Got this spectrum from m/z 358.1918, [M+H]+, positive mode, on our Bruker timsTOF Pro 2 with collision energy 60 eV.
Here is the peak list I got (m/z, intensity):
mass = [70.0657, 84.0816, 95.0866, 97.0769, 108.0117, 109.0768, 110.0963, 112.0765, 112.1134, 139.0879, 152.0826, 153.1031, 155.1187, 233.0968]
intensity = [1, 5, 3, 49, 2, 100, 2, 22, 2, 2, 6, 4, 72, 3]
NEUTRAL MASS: 357.1835
PRECURSOR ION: C15H28N5O3S+
FRAGMENTS: 155.1187 C8H15N2O+, 109.0768 C6H9N2+, 97.0769 C5H9N2+
DIAGNOSTIC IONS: 84.0816 = tetrahydropyridinium (piperidine type)
FORMULA: C15H27N5O3S
GROUPS: sulfonamide; urea; piperidine; pyrazole
SMILES: Cc1c(CNC(=O)N2CCCCC2CCNS(C)(=O)=O)cnn1C
